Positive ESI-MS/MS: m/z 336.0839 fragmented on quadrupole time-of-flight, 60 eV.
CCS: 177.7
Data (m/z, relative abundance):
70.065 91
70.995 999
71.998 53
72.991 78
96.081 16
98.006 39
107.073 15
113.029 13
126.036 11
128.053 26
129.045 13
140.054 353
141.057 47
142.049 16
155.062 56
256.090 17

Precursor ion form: [M+H]+
Based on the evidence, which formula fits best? C15H17N3O2S2
Tentative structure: CC(C)c1nc(CN(c2ccc(C#N)cc2)S(C)(=O)=O)cs1
